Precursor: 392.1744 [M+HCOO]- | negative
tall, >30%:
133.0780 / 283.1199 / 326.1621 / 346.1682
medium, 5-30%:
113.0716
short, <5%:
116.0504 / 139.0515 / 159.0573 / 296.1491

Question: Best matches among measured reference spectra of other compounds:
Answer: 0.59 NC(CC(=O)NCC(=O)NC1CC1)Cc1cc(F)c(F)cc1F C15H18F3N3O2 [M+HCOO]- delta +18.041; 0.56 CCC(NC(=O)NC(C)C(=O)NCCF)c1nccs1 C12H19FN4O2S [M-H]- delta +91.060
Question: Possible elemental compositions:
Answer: C17H22FN5O2 (+1.3 ppm), C11H27ClFN5O4 (+7.6 ppm), C17H27F2NO2S (+9.0 ppm); 39 CHNOPSFCl formulas within 10 ppm
Question: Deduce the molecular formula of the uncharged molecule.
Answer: C17H22FN5O2
Question: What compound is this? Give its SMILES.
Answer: Cc1ccn(-c2ccccc2CNC(=O)NC(C)C(=O)NCCF)n1
Question: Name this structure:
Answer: N-(2-fluoroethyl)-2-[({[2-(3-methyl-1H-pyrazol-1-yl)phenyl]methyl}carbamoyl)amino]propanamide
Question: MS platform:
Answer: Bruker timsTOF Pro 2
Question: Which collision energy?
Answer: 20/40/60 eV combined
Question: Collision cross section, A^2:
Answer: 195.1
